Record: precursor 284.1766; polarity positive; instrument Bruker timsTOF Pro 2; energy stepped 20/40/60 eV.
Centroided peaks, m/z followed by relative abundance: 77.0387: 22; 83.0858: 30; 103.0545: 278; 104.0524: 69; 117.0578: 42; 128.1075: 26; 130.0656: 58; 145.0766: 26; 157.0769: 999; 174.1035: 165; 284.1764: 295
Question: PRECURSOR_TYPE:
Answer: [M+H]+
Question: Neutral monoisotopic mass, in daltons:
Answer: 283.1685
Question: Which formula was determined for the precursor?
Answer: C17H22N3O+
Question: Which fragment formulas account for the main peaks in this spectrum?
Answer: 174.1035 C10H12N3+, 157.0769 C10H9N2+
Question: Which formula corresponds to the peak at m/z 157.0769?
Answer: C10H9N2+
Question: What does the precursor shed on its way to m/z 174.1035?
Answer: C7H10O
Question: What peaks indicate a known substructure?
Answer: 77.0387 = phenyl
Question: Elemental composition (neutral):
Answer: C17H21N3O
Question: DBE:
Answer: 9
Question: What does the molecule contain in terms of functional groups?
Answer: amide; benzene ring; imidazole
Question: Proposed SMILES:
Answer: O=C(CC1CCCC1)NCc1ncc(-c2ccccc2)[nH]1
